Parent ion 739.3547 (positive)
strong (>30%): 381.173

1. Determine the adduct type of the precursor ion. [2M+Na]+
2. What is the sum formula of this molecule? C19H26N4OS
3. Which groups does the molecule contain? tertiary amine, urea, benzene ring, thiazole
4. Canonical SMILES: CC(C)c1cnc(NC(=O)N2CCCN(Cc3ccccc3)CC2)s1
5. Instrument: Bruker timsTOF Pro 2
6. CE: 20 eV
7. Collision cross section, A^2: 272.6
